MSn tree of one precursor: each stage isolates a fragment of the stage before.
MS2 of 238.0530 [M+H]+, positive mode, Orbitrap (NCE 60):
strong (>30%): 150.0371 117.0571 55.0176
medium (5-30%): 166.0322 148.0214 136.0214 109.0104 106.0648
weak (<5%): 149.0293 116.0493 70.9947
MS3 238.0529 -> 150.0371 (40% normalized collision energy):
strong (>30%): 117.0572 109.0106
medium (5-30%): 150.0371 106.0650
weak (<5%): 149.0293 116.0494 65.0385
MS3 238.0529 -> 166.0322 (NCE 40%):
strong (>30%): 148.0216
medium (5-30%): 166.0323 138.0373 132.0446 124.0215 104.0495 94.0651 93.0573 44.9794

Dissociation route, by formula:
C11H12NO3S+ -(C3H4O3)-> C8H8NS+
C11H12NO3S+ -(C3H4O2)-> C8H8NOS+
{"formula": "C11H11NO3S", "smiles": "O=C(O)CCN1C(=O)CSc2ccccc21"}
